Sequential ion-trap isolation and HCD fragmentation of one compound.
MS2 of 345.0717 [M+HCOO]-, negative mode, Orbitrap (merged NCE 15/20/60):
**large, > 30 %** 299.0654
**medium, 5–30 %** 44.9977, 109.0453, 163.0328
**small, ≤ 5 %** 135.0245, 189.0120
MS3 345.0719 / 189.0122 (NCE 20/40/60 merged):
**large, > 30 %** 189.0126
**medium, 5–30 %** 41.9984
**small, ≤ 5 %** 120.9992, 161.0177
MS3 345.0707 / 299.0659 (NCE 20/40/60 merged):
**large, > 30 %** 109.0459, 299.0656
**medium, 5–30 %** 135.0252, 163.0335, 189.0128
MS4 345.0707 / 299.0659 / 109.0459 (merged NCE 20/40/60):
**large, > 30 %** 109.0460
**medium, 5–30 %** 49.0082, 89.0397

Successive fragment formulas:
C17H14FN2O3S-, minus C8H9FO2 gives C9H5N2OS-
C17H14FN2O3S-, minus CH2O2 gives C16H12FN2OS-, minus C9H6N2OS gives C7H6F-
{"formula": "C16H13FN2OS", "smiles": "Cc1nc2ccc(NC(=O)Cc3ccc(F)cc3)cc2s1"}
